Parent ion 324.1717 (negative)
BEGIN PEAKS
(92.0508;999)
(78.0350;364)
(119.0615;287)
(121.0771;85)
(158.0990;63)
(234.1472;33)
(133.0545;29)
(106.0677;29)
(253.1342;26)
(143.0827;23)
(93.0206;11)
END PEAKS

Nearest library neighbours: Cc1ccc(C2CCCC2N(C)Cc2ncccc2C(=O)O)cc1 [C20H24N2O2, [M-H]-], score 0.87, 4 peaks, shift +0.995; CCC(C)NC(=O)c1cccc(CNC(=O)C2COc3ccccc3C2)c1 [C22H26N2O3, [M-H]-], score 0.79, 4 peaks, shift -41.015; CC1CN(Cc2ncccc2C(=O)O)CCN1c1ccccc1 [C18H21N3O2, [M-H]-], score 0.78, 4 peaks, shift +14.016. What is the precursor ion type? [M-H]-. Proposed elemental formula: C19H23N3O2. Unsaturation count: 10. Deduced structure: CN(Cc1ncccc1C(=O)O)C1CCCN(c2ccccc2)C1. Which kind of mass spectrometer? Bruker timsTOF Pro 2. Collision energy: 40 eV. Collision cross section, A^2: 181.8.
